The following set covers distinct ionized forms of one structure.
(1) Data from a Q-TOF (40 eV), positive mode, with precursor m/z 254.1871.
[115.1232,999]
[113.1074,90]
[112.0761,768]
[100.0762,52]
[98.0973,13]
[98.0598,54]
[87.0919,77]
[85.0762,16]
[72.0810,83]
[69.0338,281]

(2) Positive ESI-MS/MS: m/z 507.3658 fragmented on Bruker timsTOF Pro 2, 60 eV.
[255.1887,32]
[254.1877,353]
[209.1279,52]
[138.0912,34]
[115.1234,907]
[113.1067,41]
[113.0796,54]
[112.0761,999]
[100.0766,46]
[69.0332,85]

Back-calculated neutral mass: 253.1798 from 254.1871 as [M+H]+, 253.1793 from 507.3658 as [2M+H]+.
formula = C13H23N3O2
fragments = from the [M+H]+ precursor, 115.1232 C6H15N2+; 113.1074 C6H13N2+; 112.0761 C6H10NO+; 72.0810 C4H10N+; 69.0338 C4H5O+
smiles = CCN1CCN(C(=O)C2CC(C)CC(=O)N2)CC1
